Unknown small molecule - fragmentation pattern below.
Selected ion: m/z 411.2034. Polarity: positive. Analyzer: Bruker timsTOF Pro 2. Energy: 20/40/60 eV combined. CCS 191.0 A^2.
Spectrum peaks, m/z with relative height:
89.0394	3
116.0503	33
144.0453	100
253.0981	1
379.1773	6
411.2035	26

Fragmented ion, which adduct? [M+H]+
State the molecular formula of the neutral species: C22H26N4O4
Structure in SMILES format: COC1(c2nc(C3CCOCC3)no2)CCN(C(=O)c2cccc3cc[nH]c23)CC1
Name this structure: 7-{4-methoxy-4-[3-(oxan-4-yl)-1,2,4-oxadiazol-5-yl]piperidine-1-carbonyl}-1H-indole
